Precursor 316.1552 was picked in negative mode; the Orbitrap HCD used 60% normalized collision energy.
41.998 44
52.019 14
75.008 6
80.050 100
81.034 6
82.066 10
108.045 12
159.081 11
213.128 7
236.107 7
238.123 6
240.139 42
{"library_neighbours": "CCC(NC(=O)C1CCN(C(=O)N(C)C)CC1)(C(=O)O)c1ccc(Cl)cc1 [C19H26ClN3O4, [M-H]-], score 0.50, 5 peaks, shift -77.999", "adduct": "[M-H]-", "formula": "C18H23NO4", "groups": "carboxylic acid; amide; methoxy; benzene ring; pyrrolidine", "smiles": "COCC1(C(=O)O)CCN(C(=O)c2ccc3c(c2)CCCC3)C1"}
